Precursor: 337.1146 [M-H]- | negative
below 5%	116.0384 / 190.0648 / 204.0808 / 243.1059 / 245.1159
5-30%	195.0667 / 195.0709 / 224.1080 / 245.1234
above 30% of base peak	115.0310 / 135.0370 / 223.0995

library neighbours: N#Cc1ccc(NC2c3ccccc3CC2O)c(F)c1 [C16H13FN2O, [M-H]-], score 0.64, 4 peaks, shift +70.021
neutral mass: 338.1213
formula: C15H19FN4O2S
groups: aniline nitrogen; sulfonamide; benzene ring; aryl fluoride
smiles: n1nc(-c2ccc(F)c(NS(=O)(=O)CC)c2)n2c1CCCCC2
instrument: Bruker timsTOF Pro 2
collision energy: 60 eV
ccs: 178.5
